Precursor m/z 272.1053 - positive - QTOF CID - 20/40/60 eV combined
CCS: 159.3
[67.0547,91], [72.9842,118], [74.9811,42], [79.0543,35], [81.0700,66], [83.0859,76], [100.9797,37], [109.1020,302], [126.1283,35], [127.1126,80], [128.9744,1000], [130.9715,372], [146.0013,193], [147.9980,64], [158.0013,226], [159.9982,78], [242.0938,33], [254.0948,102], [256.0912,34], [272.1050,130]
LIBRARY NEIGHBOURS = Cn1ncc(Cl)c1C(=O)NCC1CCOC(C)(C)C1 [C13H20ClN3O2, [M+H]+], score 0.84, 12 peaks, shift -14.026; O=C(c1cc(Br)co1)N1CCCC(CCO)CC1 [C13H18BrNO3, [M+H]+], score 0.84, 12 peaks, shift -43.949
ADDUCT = [M+H]+
NEUTRAL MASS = 271.0975
FORMULA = C13H18ClNO3
SMILES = CC(C)C1OCCC1CNC(=O)c1ccc(Cl)o1
